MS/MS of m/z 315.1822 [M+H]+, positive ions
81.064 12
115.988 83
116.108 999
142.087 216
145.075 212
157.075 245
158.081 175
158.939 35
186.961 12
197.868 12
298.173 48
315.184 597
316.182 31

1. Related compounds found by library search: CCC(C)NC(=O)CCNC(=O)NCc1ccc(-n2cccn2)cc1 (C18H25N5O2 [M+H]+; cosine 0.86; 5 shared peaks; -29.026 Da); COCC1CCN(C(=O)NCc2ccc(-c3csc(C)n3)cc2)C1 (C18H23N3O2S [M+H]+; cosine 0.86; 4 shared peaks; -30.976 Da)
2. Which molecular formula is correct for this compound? C17H22N4O2
3. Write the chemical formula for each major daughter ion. 157.075 C10H9N2+; 145.075 C9H9N2+; 142.087 C7H12NO2+; 116.108 C6H14NO+
4. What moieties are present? alcohol; urea; benzene ring; piperidine; pyrazole
5. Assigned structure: O=C(NCc1ccc(-n2cccn2)cc1)N1CCCC(CO)C1
6. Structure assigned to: 3-(hydroxymethyl)-N-{[4-(1H-pyrazol-1-yl)phenyl]methyl}piperidine-1-carboxamide
7. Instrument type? Bruker timsTOF Pro 2
8. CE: 20 eV
9. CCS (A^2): 166.9
